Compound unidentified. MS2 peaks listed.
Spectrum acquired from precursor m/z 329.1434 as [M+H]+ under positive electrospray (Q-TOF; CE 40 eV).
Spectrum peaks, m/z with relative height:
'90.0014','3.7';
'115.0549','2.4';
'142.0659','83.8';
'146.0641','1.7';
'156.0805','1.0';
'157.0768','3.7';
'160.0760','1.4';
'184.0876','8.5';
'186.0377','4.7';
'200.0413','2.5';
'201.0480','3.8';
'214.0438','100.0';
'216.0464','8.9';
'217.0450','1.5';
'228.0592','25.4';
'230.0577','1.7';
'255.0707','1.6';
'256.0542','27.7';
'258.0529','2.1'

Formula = C17H20N4OS
Groups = amide, thioether, benzene ring, pyridine
Smiles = CCC(C)NC(=O)CSc1nnc2cc(C)c3ccccc3n12
